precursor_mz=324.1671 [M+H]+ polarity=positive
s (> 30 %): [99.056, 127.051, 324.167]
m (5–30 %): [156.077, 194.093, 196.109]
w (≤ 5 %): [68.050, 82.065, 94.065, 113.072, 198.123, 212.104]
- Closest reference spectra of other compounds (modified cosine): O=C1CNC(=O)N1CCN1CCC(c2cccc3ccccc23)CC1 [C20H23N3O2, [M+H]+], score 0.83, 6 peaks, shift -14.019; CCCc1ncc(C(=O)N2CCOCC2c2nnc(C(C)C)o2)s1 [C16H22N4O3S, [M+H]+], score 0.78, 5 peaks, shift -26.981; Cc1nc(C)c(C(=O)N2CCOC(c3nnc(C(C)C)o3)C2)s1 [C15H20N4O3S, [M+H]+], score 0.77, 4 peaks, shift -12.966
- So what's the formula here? C14H21N5O4
- Annotated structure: C1C(O)C(Oc2cnn(CC)c2)CN1CCN1C(=O)CNC1=O
- Instrument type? Bruker timsTOF Pro 2
- Which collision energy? stepped 20/40/60 eV
- Collision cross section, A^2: 180.8
